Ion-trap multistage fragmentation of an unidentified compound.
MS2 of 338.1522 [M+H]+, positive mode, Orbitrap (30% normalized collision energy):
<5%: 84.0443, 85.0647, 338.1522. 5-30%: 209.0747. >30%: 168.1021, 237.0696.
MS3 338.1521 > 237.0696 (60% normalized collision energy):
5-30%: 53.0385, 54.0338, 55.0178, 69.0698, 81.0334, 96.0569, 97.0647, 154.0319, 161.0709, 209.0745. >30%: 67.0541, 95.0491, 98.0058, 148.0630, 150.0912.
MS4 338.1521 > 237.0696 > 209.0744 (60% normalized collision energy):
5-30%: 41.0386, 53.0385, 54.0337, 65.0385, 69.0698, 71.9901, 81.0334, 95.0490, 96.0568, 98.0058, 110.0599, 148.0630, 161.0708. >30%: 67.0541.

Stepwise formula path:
C16H24N3O3S+ -(C5H11NO)-> C11H13N2O2S+ -(CO)-> C10H13N2OS+
formula	C16H23N3O3S
smiles	CC(C)c1cc(=O)n2c(n1)SCC2CC(=O)NCC1CCCO1
